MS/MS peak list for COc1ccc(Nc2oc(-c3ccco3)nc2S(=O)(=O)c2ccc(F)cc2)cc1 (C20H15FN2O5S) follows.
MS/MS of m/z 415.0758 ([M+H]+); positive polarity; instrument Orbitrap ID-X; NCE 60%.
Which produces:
**dominant** 95.0123 106.0283 123.0674 134.0232
**intermediate** 122.0596 134.0596 148.0389 227.0812
